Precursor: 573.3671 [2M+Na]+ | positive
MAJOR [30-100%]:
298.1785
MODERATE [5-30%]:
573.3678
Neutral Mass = 275.1885
Formula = C17H25NO2
Instrument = Bruker timsTOF Pro 2
Collision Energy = 20 eV
Ccs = 245.1
